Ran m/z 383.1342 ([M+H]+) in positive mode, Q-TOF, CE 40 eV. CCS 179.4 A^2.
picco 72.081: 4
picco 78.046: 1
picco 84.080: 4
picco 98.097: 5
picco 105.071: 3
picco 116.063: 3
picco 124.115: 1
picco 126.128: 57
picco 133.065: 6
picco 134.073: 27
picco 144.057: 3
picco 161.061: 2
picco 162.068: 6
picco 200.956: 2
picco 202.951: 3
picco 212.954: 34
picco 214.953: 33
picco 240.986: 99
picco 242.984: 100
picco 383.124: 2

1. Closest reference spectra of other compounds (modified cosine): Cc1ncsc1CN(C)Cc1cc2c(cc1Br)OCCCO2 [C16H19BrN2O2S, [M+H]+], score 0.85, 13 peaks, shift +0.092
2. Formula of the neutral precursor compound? C18H27BrN2O2
3. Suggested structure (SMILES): CCCN1CCC(NCc2cc(Br)c3c(c2)OCCCO3)CC1
